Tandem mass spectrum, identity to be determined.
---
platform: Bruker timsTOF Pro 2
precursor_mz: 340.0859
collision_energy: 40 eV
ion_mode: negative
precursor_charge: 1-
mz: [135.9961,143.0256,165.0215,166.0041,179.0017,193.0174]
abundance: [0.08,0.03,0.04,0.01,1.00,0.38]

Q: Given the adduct [M-H]-, what is the neutral mass? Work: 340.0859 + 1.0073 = 341.0932 Da.
Taking C18H16ClN3O2 from the 79 candidates at 10 ppm (+0.2 ppm error, RDBE 12).
Assign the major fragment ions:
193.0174 C9H6ClN2O-, loss of C9H9NO
179.0017 C8H4ClN2O-, loss of C10H11NO
165.0215 C8H6ClN2-, loss of C10H9NO2
143.0256 C8H3N2O-, loss of C10H12ClNO
All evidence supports C18H16ClN3O2 with the connectivity Cc1ccc(C)c(NC(=O)Cn2cnc3cc(Cl)ccc3c2=O)c1.
